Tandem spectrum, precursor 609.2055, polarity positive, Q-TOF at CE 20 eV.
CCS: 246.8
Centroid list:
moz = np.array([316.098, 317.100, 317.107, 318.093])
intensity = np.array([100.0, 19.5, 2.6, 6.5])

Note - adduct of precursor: [2M+Na]+. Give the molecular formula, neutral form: C15H19NO3S.
